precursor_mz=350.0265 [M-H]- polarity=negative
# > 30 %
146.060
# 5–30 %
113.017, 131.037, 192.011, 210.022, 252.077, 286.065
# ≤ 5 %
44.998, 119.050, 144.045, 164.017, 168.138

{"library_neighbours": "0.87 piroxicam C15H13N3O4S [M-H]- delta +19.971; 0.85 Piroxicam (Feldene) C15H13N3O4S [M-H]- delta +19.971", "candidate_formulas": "C17H10ClN5S (-2.2 ppm), C11H9ClF3N5O3 (-2.4 ppm), C14H13N3O4S2 (-2.8 ppm), C9H9Cl2F2N9 (+3.3 ppm); 59 CHNOPSFCl formulas within 5 ppm", "formula": "C14H13N3O4S2", "fragments": "286.065 C14H12N3O2S-, 210.022 C9H8NO3S-, 146.060 C9H8NO-, 131.037 C8H5NO-, 113.017 C4H5N2S-", "smiles": "Cc1cnc(NC(=O)C2=C(O)c3ccccc3S(=O)(=O)N2C)s1", "name": "meloxicam", "instrument": "Orbitrap ID-X", "collision_energy": "NCE 30"}
